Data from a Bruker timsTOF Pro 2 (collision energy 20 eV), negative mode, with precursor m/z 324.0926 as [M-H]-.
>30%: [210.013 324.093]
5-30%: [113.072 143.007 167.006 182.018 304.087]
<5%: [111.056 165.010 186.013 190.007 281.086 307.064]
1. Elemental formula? C15H17ClFN3O2
2. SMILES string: CN1CCN(C(=O)NC2CC2c2ccc(Cl)c(F)c2)CC1=O
